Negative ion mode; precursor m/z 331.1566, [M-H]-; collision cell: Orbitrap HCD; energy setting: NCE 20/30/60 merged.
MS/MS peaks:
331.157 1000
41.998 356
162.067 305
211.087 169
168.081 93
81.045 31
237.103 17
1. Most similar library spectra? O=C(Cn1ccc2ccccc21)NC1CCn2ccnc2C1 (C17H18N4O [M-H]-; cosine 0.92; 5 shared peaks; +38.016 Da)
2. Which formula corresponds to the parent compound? C20H20N4O
3. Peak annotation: 211.087 C13H11N2O-, 168.081 C12H10N-, 162.067 C8H8N3O-, 81.045 C4H5N2-, 41.998 CNO-
4. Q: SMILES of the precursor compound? O=C(NC1CCc2nc[nH]c2C1)c1cc(C2CC2)nc2ccccc12
